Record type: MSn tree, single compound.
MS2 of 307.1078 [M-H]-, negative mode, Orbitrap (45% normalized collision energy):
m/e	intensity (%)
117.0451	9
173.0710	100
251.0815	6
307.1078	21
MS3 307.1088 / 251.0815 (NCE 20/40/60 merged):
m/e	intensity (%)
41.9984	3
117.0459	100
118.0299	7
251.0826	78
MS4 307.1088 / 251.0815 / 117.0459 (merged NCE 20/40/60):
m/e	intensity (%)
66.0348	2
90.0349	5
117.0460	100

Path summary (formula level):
C18H15N2O3-, minus C3H4O gives C15H11N2O2-
1. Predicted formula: C18H16N2O3
2. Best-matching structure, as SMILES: CCC(=O)Nc1ccc(-c2nc3c(C)cccc3c(=O)o2)cc1
